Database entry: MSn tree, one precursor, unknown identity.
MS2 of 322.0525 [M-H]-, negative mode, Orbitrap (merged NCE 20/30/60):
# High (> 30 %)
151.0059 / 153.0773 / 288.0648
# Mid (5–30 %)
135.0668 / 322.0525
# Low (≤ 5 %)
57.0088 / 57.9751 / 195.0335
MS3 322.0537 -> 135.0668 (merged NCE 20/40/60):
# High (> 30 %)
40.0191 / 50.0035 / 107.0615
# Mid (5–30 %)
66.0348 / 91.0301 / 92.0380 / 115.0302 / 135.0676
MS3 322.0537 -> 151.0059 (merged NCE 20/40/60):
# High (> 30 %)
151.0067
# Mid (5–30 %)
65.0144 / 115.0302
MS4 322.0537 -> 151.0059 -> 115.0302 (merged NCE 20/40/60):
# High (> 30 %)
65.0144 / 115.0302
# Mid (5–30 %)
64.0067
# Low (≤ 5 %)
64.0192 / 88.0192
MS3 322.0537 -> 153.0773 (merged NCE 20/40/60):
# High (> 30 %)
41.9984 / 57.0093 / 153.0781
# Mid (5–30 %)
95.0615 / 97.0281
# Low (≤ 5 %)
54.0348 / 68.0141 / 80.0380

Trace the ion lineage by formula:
C13H13ClN5OS- -(C7H6ClNOS)-> C6H7N4-
C13H13ClN5OS- -(C7H4ClNS)-> C6H9N4O-
Question: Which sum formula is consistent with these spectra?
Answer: C13H14ClN5OS
Question: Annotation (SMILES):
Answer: c1cc(NC(=S)NNC(=O)c2cn(C)nc2C)ccc1Cl
